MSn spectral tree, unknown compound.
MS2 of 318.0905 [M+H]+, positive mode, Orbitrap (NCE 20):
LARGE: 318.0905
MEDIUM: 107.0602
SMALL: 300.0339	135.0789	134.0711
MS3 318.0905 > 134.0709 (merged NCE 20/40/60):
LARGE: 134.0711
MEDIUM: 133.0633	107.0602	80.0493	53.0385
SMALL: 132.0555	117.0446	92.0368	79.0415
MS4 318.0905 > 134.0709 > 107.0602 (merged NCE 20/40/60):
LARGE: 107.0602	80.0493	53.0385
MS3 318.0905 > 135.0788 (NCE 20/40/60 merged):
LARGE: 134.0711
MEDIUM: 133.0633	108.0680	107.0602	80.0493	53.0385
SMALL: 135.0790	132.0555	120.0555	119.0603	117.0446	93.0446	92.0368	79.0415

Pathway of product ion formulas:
C15H16N3O3S+ -(C8H8O3S)-> C7H8N3+ -(CHN)-> C6H7N2+
C15H16N3O3S+ -(C8H7O3S)-> C7H9N3+
Formula: C15H15N3O3S
Smiles: c1cc(S(=O)(=O)N2CCc3ncncc3C2)ccc1C(C)=O
